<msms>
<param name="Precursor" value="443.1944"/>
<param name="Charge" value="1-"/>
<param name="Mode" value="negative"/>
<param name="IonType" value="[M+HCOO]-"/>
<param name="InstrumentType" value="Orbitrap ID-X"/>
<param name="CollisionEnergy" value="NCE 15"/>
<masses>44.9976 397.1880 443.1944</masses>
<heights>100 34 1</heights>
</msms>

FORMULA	C21H26N4O4
SMILES	CC(=O)Nc1cnn(C2CCN(C(=O)COc3cccc4c3OC(C)(C)C4)C2)c1
